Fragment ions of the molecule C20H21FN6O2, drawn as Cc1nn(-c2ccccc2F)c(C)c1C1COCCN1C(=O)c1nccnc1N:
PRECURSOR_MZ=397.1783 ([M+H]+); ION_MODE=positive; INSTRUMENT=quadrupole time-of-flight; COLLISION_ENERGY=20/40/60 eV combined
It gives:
[94.0406(42) 95.0366(3) 121.0517(20) 122.0367(25) 136.0564(12) 165.0781(81) 191.0989(3)[C11H12FN2+] 203.0990(8)[C12H12FN2+] 207.0886(19)[C9H11N4O2+] 217.1144(3)[C13H14FN2+] 233.1094(48)[C13H14FN2O+] 397.1794(100)[C20H22FN6O2+]]
Ion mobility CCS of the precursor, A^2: 193.7
